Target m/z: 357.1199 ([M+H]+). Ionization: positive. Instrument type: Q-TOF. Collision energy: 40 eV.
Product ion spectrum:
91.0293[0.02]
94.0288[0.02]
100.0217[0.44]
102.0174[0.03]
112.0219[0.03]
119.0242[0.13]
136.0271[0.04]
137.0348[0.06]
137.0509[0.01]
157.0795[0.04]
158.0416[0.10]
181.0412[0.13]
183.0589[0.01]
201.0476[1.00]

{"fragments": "181.0412 C8H6FN2O2+; 158.0416 C7H6F2NO+; 137.0348 C6H5N2O2+; 119.0242 C6H3N2O+; 100.0217 C4H6NS+", "formula": "C15H18F2N4O2S", "rdbe": "8", "smiles": "CCN(CCc1nccs1)C(=O)Nc1cccc(OCC(F)F)n1"}
